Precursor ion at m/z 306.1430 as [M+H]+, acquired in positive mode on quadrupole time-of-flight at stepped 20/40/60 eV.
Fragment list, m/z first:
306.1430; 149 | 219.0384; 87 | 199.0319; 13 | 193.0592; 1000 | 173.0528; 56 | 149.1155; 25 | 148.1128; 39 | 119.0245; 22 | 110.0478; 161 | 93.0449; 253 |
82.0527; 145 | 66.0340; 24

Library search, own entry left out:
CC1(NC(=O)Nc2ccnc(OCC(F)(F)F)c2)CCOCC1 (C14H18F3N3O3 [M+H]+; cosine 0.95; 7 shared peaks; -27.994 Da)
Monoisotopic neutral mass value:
305.1351
Anyone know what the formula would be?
C13H18F3N3O2
Best-matching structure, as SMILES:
CCC(CC)NC(=O)Nc1ccnc(OCC(F)(F)F)c1
